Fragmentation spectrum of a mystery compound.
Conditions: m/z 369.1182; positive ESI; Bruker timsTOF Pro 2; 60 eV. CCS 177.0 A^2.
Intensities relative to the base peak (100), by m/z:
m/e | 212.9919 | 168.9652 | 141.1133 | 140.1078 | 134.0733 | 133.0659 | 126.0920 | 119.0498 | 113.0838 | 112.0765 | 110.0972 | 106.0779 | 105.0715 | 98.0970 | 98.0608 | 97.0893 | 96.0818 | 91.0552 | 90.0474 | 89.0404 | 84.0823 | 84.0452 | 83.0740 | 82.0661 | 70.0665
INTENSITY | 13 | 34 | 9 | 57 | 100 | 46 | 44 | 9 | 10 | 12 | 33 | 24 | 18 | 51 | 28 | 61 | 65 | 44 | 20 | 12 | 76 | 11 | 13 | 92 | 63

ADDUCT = [M+H]+
FORMULA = C17H25BrN2O2
SMILES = CNCC1CCCN(C(=O)C(C)Oc2ccc(C)cc2Br)C1
NAME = 2-(2-bromo-4-methylphenoxy)-1-{3-[(methylamino)methyl]piperidin-1-yl}propan-1-one
